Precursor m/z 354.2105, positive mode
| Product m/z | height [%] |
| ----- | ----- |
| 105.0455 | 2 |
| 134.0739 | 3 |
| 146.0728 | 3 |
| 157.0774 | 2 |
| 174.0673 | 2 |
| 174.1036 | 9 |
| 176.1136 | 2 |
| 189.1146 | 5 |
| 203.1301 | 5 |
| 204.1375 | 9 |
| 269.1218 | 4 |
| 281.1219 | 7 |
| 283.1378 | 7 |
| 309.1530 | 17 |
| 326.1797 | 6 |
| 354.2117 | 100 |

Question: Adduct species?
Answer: [M+H]+
Question: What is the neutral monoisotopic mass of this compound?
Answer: 353.2027
Question: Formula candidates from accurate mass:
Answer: C17H25F2N5O (+1.4 ppm), C14H32ClN5OS (+4.6 ppm), C20H24FN5 (+4.7 ppm), C13H32N5O2PS (+5.1 ppm), C15H27N7OS (+9.8 ppm); 29 CHNOPSFCl formulas within 10 ppm
Question: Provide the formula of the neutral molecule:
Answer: C17H25F2N5O
Question: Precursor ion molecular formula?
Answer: C17H26F2N5O+
Question: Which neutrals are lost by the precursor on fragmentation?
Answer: C2H7N (dimethylamine or ethylamine) to 309.1530
Question: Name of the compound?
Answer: (3R)-1-[2-(3,3-difluoropyrrolidine-1-carbonyl)-5,6-dimethylpyrimidin-4-yl]-N,N-dimethylpyrrolidin-3-amine
Question: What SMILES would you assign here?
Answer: Cc1nc(C(=O)N2CCC(F)(F)C2)nc(N2CCC(N(C)C)C2)c1C
Question: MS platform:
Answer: Bruker timsTOF Pro 2
Question: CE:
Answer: stepped 20/40/60 eV
Question: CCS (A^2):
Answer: 182.8
